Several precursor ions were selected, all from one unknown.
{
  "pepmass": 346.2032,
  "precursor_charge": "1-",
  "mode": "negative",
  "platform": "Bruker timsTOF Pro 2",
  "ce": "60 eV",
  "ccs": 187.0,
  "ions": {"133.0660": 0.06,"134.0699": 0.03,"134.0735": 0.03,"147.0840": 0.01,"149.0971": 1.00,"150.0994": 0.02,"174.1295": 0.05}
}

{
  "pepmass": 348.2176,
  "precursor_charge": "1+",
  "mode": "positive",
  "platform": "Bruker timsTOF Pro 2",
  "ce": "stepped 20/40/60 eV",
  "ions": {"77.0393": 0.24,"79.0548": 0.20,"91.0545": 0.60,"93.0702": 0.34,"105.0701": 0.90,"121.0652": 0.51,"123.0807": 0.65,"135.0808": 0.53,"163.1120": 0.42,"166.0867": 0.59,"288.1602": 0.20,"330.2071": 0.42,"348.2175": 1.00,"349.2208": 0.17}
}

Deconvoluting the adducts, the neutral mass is 347.2105 from 346.2032 as [M-H]-; 347.2103 from 348.2176 as [M+H]+.
Formula: C20H29NO4. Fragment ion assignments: from the [M+H]+ precursor, 166.0867 C9H12NO2+, 135.0808 C9H11O+, 123.0807 C8H11O+, 105.0701 C8H9+, 91.0545 C7H7+. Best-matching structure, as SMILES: Cc1ccc(C(C)C)c(OCC(=O)NC2CC(O)C23CCOCC3)c1.
